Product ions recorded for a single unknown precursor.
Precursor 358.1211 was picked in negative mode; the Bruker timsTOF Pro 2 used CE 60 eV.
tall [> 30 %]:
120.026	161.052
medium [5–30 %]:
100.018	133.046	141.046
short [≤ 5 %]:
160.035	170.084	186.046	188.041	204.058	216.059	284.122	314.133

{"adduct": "[M-H]-", "neutral_mass": "359.1281", "precursor_ion": "C18H17FN3O4-", "fragments": "216.059 C11H7FN3O-; 161.052 C9H6FN2-; 141.046 C9H5N2-", "formula": "C18H18FN3O4", "rdbe": "11", "groups": "carboxylic acid, amide, benzene ring, pyrrolidine, pyrazole, aryl fluoride", "smiles": "O=C(c1cc(-c2ccc(F)cc2)[nH]n1)N1CC2COCCC2(C(=O)O)C1"}
